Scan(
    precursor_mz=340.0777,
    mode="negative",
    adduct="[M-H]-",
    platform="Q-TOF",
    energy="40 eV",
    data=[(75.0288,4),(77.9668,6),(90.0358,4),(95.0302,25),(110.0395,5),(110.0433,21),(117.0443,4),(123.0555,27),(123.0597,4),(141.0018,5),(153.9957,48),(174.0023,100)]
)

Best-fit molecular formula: C14H16FN3O4S. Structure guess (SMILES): Cc1noc(C2OCCC2CNS(=O)(=O)c2ccccc2F)n1.
